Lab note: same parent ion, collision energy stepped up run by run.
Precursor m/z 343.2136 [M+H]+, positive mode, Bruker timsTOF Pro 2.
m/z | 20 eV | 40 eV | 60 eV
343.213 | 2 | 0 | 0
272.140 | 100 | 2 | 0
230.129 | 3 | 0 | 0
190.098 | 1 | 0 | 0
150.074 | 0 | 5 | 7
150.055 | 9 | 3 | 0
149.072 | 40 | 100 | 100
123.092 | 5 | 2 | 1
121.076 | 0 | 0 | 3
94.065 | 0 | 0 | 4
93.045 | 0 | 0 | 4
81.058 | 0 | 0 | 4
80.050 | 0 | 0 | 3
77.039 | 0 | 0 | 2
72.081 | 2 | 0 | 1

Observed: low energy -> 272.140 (C15H18N3O2+) base peak; high energy -> 149.072 (C8H9N2O+) base peak.
- Which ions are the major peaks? 272.140 C15H18N3O2+; 149.072 C8H9N2O+
- What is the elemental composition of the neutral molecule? C19H26N4O2
- Annotated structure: Cc1ccc(C(CNC(=O)c2c3c(nn2C)CCC3)N2CCCC2)o1
- Identify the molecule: 2-methyl-N-[2-(5-methylfuran-2-yl)-2-(pyrrolidin-1-yl)ethyl]-2H,4H,5H,6H-cyclopenta[c]pyrazole-3-carboxamide
